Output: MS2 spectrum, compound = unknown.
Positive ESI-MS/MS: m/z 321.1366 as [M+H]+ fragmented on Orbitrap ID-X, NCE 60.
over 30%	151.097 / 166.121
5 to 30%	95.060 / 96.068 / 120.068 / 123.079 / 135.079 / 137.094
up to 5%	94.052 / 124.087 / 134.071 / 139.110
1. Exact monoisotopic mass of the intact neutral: 320.1307
2. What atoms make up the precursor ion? C15H21N4O2S+
3. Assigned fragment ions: 166.121 C8H14N4+; 151.097 C7H11N4+; 137.094 C7H11N3+; 135.079 C7H9N3+; 134.071 C7H8N3+; 124.087 C6H10N3+; 123.079 C6H9N3+; 120.068 C7H8N2+
4. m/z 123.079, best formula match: C6H9N3+
5. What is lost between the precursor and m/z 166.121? C7H7O2S
6. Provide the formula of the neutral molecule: C15H20N4O2S
7. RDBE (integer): 8
8. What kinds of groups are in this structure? aniline nitrogen; sulfonamide; benzene ring; pyrimidine
9. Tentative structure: Cc1nc(N(C)C)nc(C)c1NS(=O)(=O)Cc1ccccc1
